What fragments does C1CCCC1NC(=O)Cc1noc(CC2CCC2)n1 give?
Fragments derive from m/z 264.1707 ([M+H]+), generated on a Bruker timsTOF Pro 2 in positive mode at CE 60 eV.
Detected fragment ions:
77.039 44
79.055 38
80.051 45 C5H6N+
81.072 39
100.052 100 C3H6N3O+
151.050 37 C7H7N2O2+
151.089 57 C8H11N2O+
179.081 65 C9H11N2O2+
